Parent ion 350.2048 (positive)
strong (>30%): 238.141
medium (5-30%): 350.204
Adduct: [M+H]+
Formula: C19H25F2N3O
Groups: tertiary amine, benzene ring, piperidine, aryl fluoride
Smiles: CC(C)c1nnc(CN2CCC(CCc3ccc(F)cc3F)CC2)o1
Instrument: Bruker timsTOF Pro 2
Collision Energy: 20 eV
Ccs: 194.2
